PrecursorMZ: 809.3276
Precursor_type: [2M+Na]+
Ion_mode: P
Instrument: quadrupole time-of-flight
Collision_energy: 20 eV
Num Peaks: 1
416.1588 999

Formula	C22H23N3O4
Precursor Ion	C44H46N6NaO8+
Fragments	416.1588 C22H23N3NaO4+
